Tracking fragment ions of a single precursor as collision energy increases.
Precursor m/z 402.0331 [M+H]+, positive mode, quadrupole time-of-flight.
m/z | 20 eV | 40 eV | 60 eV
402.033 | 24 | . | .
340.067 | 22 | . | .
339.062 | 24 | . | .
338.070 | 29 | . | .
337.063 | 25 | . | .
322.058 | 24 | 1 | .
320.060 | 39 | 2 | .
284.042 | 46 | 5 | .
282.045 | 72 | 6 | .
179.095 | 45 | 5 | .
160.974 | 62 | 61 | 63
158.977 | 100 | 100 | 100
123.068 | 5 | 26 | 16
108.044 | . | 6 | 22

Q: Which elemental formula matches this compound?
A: C17H17Cl2NO4S
Q: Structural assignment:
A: C(c1ccc(Cl)cc1Cl)S(=O)(=O)C(C)C(=O)Nc1ccccc1OC
